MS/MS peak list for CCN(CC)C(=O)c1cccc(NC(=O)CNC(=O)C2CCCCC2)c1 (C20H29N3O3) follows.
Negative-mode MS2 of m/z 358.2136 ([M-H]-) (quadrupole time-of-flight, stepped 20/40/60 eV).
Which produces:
91.0428 3 C6H5N-
92.0501 9 C6H6N-
131.0380 2 C8H5NO-
149.0719 4 C8H9N2O-
163.0905 7
166.0883 25 C9H12NO2-
191.1189 61 C11H15N2O-
248.1402 30 C13H18N3O2-
358.2135 100 C20H28N3O3-
Ion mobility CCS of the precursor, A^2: 204.5
